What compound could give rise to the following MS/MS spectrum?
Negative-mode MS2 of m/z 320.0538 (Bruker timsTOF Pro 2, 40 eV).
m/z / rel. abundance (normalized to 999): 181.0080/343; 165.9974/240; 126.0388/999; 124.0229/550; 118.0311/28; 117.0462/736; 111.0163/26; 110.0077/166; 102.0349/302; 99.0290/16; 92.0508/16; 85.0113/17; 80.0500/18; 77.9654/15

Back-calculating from [M-H]-, 320.0538 + 1.0073 yields a neutral mass of 321.0611 Da.
Accurate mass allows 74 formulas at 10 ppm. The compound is C14H15N3O2S2 (+1.6 ppm, 9 rings plus double bonds).
So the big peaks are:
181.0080 C7H5N2O2S-, loss of C7H9NS
165.9974 C7H4NO2S-, loss of C7H10N2S
126.0388 C6H8NS-, loss of C8H6N2O2S
124.0229 C6H6NS-, loss of C8H8N2O2S
102.0349 C7H4N-, loss of C7H10N2O2S2
Pieces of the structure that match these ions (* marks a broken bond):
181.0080 *NS(=O)(=O)c1cccc(C#N)c1
165.9974 *S(=O)(=O)c1cccc(C#N)c1
126.0388 *Cc1ncc(CC)s1
124.0229 *Cc1ncc(CC)s1
So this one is 3-cyano-N-[2-(5-ethyl-1,3-thiazol-2-yl)ethyl]benzene-1-sulfonamide, C14H15N3O2S2, with SMILES CCc1cnc(CCNS(=O)(=O)c2cccc(C#N)c2)s1.
